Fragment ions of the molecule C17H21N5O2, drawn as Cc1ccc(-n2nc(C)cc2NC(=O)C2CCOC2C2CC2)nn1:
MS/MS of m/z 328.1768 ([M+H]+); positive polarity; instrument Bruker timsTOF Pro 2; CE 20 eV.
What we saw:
ion at 95.0860, 2 (C7H11+)
ion at 139.0758, 10 (C8H11O2+)
ion at 190.1092, 75 (C9H12N5+)
ion at 216.0885, 100 (C10H10N5O+)
ion at 218.1293, 3 (C12H16N3O+)
ion at 242.1404, 4 (C13H16N5+)
ion at 310.1664, 2 (C17H20N5O+)
ion at 328.1777, 13 (C17H22N5O2+)
Ion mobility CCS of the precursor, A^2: 178.8
